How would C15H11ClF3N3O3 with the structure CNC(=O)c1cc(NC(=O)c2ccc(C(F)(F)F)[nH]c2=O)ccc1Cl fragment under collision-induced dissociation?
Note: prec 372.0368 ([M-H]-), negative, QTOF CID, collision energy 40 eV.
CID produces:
- minor (0-5%): 209.0124 [C9H6ClN2O2-]; 147.0564 [C8H7N2O-]; 92.0146 [C5H2NO-]
- moderate (5-30%): 372.0376 [C15H10ClF3N3O3-]; 279.0397; 151.9911 [C7H3ClNO-]
- major (30-100%): 162.0172 [C6H3F3NO-]
Collision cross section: 182.2
